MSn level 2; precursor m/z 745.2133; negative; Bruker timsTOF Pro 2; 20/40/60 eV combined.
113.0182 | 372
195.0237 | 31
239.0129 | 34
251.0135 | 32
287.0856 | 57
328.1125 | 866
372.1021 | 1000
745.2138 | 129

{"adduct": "[2M-H]-", "formula": "C18H19N3O4S", "precursor_ion": "C36H37N6O8S2-", "smiles": "C(=O)(O)c1csc(CNC(=O)C2CC(=O)N(c3cccc(C)c3C)C2)n1", "name": "2-({[1-(2,3-dimethylphenyl)-5-oxopyrrolidin-3-yl]formamido}methyl)-1,3-thiazole-4-carboxylic acid"}
